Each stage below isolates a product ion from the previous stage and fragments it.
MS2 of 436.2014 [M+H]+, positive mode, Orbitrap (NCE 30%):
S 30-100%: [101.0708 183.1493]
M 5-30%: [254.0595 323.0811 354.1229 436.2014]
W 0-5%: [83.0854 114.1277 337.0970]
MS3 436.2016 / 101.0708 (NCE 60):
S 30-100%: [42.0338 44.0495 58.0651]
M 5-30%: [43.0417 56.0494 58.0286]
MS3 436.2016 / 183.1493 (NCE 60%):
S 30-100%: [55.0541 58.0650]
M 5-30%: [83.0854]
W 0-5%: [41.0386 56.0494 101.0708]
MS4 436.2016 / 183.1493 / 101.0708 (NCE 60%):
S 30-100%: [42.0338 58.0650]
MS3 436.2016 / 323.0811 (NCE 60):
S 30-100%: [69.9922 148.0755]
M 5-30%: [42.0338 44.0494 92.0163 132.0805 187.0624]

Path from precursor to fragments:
C20H30N5O4S+, minus C16H21N3O3S gives C4H9N2O+
C20H30N5O4S+, minus C10H11N3O3S gives C10H19N2O+, minus C6H10 gives C4H9N2O+
C20H30N5O4S+, minus C7H15N gives C13H15N4O4S+
FORMULA: C20H29N5O4S
NAME: N-{2-[CYCLOHEXYL(METHYL)AMINO]ETHYL}-5-[4-(DIMETHYLSULFAMOYL)PHENYL]-1,3,4-OXADIAZOLE-2-CARBOXAMIDE
SMILES: CN(CCNC(=O)c1nnc(-c2ccc(S(=O)(=O)N(C)C)cc2)o1)C1CCCCC1
